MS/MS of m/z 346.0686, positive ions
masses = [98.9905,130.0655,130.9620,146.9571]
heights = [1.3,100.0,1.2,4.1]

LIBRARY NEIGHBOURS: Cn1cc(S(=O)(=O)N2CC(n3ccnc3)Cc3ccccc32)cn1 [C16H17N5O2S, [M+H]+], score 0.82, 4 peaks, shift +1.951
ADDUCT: [M+H]+
FORMULA: C16H15N3O2S2
FRAGMENTS: 146.9571 C4H3O2S2+, 130.0655 C9H8N+
SMILES: O=S(=O)(c1cccs1)N1CC(n2cccn2)Cc2ccccc21
INSTRUMENT: Bruker timsTOF Pro 2
COLLISION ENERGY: 40 eV
CCS: 170.6
